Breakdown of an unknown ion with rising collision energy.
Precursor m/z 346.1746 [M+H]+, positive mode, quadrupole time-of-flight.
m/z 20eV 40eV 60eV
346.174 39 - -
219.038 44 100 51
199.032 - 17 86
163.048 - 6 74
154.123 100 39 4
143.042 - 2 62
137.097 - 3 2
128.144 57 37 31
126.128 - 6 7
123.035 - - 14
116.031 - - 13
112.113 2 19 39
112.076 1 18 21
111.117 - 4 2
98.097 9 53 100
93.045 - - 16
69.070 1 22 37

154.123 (C9H16NO+) dominates at low energy and 98.097 (C6H12N+) at high energy.
Fragments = 219.038 C8H6F3N2O2+, 199.032 C8H5F2N2O2+, 163.048 C6H6F3N2+, 154.123 C9H16NO+, 143.042 C6H5F2N2+, 128.144 C8H18N+, 112.113 C7H14N+, 112.076 C6H10NO+
Formula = C16H22F3N3O2
Smiles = CC1CCN(C(=O)Nc2cccn(CC(F)(F)F)c2=O)CC1(C)C
